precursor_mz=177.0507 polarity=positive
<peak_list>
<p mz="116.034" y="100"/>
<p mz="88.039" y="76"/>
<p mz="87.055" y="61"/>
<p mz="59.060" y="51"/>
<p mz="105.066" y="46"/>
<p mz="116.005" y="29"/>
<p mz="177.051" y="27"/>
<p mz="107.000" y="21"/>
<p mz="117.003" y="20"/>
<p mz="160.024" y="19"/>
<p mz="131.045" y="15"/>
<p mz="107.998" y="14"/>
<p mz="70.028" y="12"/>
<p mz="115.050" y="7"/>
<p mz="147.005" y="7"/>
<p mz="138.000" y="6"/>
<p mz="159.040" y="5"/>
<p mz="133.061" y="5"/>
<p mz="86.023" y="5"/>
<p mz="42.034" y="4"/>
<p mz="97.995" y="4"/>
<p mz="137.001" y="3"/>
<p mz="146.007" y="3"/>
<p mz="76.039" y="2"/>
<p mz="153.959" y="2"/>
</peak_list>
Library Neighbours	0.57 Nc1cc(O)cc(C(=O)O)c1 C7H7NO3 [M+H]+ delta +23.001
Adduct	[M+H]+
Formula	C5H8N2O5
Class	Amino acids, peptides, and analogues
Np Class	Amino acids and Peptides; Small peptides; Aminoacids
Smiles	NC(CNC(=O)C(=O)O)C(=O)O
Name	Dencichin
Instrument	Orbitrap ID-X
Collision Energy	NCE 15
